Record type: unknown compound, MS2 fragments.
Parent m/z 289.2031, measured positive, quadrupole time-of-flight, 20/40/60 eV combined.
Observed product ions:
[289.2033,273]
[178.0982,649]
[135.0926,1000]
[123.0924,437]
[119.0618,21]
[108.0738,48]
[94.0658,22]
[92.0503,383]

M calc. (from [M+H]+): 289.2031 - 1.0073 = 288.1958 Da
Neutral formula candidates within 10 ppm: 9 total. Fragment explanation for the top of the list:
C13H25FN4O2 -1.1 ppm, 19%
C16H24N4O +2.8 ppm, 98%
C14H29N2O2P -2.9 ppm, 18%
C9H21FN10 +8.2 ppm, 97%
Consensus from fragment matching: C16H24N4O (+2.8 ppm error, RDBE 7).
Formulas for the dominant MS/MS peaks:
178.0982 C9H12N3O+, loss of C7H13N
135.0926 C8H11N2+, loss of C8H14N2O
123.0924 C7H11N2+, loss of C9H14N2O
92.0503 C6H6N+, loss of C10H19N3O
Observed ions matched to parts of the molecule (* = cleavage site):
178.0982 *C(=O)NCc1cccnc1N(C)C
135.0926 *Cc1cccnc1N(C)C
123.0924 *c1cccnc1N(C)C
92.0503 *Cc1cccnc1*
It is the C16H24N4O compound drawn as c1cnc(N(C)C)c(CNC(=O)NC2CC3CCC2C3)c1.
